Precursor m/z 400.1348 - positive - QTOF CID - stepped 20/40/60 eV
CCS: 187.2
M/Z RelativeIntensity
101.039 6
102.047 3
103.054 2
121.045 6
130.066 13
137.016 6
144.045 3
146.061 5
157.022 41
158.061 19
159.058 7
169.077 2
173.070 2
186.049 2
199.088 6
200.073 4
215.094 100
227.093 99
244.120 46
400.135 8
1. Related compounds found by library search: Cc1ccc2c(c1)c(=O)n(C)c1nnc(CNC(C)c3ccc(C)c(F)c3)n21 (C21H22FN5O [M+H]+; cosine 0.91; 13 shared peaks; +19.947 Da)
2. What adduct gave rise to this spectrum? [M+H]+
3. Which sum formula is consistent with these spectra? C20H19ClFN5O
4. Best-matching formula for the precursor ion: C20H20ClFN5O+
5. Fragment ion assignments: 244.120 C12H14N5O+, 227.093 C12H11N4O+, 215.094 C11H11N4O+, 157.022 C8H7ClF+, 130.066 C9H8N+
6. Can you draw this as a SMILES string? Cc1ccc2c(c1)c(=O)n(C)c1nnc(CNC(C)c3ccc(F)cc3Cl)n21
